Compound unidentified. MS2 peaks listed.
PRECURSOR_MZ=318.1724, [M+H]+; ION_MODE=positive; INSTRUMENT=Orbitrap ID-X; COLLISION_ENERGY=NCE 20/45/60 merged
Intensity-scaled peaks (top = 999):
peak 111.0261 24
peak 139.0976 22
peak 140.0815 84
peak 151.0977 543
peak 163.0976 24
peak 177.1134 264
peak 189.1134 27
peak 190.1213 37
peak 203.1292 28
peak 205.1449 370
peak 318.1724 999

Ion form [M+H]+; neutral M computed as 318.1724 - 1.0073 = 317.1651.
Formula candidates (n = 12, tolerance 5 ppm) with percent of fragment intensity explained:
C16H20FN5O -0.2 ppm, 98%
C8H22ClF2N9 -1.1 ppm, 45%
C8H24FN7O3S +1.8 ppm, 45%
C19H19N5 +3.4 ppm, 92%
C13H21F2N5O2 -3.8 ppm, 94%
C16H20FN5O explains the most fragment signal, so it is taken as the formula (-0.2 ppm, 9 rings plus double bonds).
Working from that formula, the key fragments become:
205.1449 C11H17N4+, loss of C5H4FNO
190.1213 C10H14N4+, loss of C6H7FNO
177.1134 C9H13N4+, loss of C7H8FNO
151.0977 C7H11N4+, loss of C9H10FNO
Annotated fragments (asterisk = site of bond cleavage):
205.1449 *CC1CCN(c2nccc(N(C)C)n2)C1
190.1213 *C1CCN(c2nccc(N(C)C)n2)C1
On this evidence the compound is 2-(3-{[(5-fluoropyridin-2-yl)oxy]methyl}pyrrolidin-1-yl)-N,N-dimethylpyrimidin-4-amine (C16H20FN5O), SMILES CN(C)c1ccnc(N2CCC(COc3ccc(F)cn3)C2)n1.
